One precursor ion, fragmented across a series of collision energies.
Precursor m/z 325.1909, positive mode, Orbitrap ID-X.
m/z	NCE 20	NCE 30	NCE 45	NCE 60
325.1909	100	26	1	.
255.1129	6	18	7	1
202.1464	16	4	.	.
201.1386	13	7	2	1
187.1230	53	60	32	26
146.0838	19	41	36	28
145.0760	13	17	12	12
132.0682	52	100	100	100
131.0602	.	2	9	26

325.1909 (C20H25N2O2+) dominates at low energy and 132.0682 (C8H8N2+) at high energy.
What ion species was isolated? [M+H]+
Which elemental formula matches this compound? C20H24N2O2
Inferred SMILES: CCC(C)Cn1c(COc2ccc(OC)cc2)nc2ccccc21
